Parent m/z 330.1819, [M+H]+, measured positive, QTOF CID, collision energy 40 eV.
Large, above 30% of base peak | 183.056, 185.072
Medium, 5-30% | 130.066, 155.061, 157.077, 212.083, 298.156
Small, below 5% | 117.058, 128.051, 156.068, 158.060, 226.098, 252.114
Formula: C18H23N3O3
Smiles: CCOC1(C)CN(C(=O)c2cnn(-c3ccccc3)c2COC)C1
